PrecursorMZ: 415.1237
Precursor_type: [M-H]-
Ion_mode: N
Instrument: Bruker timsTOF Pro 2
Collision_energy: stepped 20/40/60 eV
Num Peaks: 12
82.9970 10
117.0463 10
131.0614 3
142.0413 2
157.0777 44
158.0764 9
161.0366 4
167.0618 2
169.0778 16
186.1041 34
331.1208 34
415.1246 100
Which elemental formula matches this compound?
C23H20N4O2S
What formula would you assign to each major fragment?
331.1208 C19H15N4O2-; 186.1041 C11H12N3-; 157.0777 C10H9N2-
Structure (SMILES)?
O=C(Nc1ccc(C(=O)N2CCCC2c2nc3ccccc3[nH]2)cc1)c1cccs1
